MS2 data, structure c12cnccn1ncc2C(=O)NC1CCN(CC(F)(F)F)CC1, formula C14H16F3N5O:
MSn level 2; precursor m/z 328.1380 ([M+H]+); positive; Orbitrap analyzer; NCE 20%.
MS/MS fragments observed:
- big peaks, above 30% of base peak: 146.035 [C7H4N3O+] / 328.137 [C14H17F3N5O+]
- mid-size peaks, 5-30%: 166.084 [C7H11F3N+] / 229.108 [C12H13N4O+]
- small peaks, below 5%: 164.068 [C7H9F3N+]
